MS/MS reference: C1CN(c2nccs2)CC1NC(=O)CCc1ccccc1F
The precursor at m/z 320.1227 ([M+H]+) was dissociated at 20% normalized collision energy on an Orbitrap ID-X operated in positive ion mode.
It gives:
320.1226	100
170.0748	30
153.0481	6
123.0604	2
